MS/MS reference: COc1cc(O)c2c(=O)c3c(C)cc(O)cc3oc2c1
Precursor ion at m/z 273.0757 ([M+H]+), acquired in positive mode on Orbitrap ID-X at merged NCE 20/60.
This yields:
strong (>30%): 273.076 [C15H13O5+] 230.058 [C13H10O4+]
medium (5-30%): 212.047 [C13H8O3+] 229.050 [C13H9O4+]
weak (<5%): 258.053 [C14H10O5+] 201.055 [C12H9O3+] 202.063 213.055 [C13H9O3+]
